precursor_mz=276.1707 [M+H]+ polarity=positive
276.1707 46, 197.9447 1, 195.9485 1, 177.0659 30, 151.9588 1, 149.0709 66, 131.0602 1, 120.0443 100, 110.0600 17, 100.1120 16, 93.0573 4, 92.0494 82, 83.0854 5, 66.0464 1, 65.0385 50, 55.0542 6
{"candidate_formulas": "C15H21N3O2 (+0.2 ppm), C8H21N9S (-2.3 ppm), C10H22ClN7 (+3.3 ppm), C12H22FN3O3 (-4.0 ppm), C10H21F4N3O (+4.9 ppm)", "formula": "C15H21N3O2", "smiles": "Cc1ncccc1C(=O)NCC(=O)NC1CCCCC1", "instrument": "Orbitrap ID-X, MSn scans merged into one pseudo-MS2", "collision_energy": "stepped or merged NCE 20/30/40/60"}
